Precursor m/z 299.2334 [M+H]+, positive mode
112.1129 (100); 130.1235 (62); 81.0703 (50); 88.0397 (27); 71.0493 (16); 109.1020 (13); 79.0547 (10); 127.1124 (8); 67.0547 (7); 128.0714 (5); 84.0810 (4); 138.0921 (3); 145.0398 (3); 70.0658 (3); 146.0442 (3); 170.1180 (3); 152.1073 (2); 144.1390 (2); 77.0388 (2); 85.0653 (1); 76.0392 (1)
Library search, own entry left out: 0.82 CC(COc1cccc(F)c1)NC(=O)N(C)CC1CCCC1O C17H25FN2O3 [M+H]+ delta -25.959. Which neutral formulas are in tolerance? C16H30N2O3 (+1.6 ppm), C14H27FN6 (-6.7 ppm), C9H27FN8O2 (+6.8 ppm), C16H30F4 (-7.5 ppm), C14H29F3N2O (+9.8 ppm). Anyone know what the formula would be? C16H30N2O3. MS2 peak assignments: 130.1235 C7H16NO+, 112.1129 C7H14N+, 81.0703 C6H9+. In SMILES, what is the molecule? CC(CCC1CCCO1)NC(=O)N(C)CC1CCCC1O. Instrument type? Bruker timsTOF Pro 2. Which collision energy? 40 eV. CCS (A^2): 173.3.
